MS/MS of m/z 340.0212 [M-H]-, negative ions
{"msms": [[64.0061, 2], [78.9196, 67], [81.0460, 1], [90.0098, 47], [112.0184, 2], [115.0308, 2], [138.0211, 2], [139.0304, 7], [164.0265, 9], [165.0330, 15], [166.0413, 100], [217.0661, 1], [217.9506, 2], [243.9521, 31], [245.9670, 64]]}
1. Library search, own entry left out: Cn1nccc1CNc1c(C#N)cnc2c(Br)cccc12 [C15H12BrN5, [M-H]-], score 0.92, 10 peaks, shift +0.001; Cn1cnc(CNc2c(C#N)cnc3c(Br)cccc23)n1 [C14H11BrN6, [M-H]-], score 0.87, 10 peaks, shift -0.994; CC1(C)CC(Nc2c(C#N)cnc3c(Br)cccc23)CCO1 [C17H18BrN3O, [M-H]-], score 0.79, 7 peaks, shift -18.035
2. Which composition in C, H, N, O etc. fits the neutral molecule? C15H12BrN5
3. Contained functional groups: nitrile, benzene ring, pyridine, pyrazole, aryl bromide
4. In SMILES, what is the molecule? Cn1cc(CNc2c(C#N)cnc3c(Br)cccc23)cn1
5. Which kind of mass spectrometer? Bruker timsTOF Pro 2
6. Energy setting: 60 eV
7. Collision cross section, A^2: 172.3
